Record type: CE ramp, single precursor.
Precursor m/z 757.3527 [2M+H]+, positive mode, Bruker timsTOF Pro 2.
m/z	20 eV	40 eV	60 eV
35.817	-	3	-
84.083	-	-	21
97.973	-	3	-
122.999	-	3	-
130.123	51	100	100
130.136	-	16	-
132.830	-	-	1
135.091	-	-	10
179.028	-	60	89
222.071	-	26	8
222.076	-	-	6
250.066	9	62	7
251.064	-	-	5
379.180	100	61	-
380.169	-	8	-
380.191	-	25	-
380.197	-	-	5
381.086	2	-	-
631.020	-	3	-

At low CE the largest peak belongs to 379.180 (C18H27N4O3S+); by high CE, 130.123 (C7H16NO+) is largest.
fragments: 379.180 C18H27N4O3S+, 179.028 C8H7N2OS+, 135.091 C8H11N2+, 130.123 C7H16NO+
formula: C18H26N4O3S
smiles: C(C)(NC(=O)c1cc2c(C)nn(C)c2s1)C(=O)N1CCC(OCC)CC1
name: N-[1-(4-ethoxypiperidin-1-yl)-1-oxopropan-2-yl]-1,3-dimethyl-1H-thieno[2,3-c]pyrazole-5-carboxamide
